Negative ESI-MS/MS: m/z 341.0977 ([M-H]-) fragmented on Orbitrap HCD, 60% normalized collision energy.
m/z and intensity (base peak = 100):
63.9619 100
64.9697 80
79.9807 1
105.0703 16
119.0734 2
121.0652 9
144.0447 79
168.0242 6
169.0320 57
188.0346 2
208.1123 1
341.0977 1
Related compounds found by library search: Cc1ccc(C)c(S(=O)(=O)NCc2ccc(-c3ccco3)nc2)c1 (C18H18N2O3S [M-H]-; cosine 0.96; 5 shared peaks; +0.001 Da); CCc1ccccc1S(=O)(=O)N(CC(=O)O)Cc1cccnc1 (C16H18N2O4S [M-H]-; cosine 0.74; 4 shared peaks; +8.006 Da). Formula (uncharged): C18H18N2O3S. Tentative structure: Cc1ccc(S(=O)(=O)NCc2cncc(-c3ccco3)c2)cc1C.
